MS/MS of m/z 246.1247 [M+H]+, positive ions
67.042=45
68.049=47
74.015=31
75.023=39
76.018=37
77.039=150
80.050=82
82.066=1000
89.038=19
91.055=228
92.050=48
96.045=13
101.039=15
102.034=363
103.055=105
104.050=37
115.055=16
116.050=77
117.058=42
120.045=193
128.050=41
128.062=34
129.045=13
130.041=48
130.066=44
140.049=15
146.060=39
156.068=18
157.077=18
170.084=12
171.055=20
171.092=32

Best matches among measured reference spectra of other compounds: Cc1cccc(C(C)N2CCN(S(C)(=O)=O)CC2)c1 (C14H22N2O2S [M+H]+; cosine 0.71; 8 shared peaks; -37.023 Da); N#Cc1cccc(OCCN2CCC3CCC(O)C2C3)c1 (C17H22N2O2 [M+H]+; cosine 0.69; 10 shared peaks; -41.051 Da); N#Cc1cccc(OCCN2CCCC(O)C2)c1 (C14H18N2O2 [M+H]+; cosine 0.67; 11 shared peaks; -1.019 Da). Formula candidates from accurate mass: C12H20ClNO2 (-3.4 ppm), C13H15N3O2 (+4.1 ppm), C7H17F2N3O4 (-5.3 ppm), C10H19ClF3N (+6.6 ppm), C10H19N3O2S (-9.7 ppm); 11 CHNOPSFCl formulas within 10 ppm. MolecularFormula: C13H15N3O2. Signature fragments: 77.039 = phenyl. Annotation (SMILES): N#Cc1ccccc1OCCNC1(C(N)=O)CC1. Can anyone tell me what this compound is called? 1-{[2-(2-cyanophenoxy)ethyl]amino}cyclopropane-1-carboxamide. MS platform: Bruker timsTOF Pro 2. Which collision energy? 60 eV. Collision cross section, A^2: 154.2.
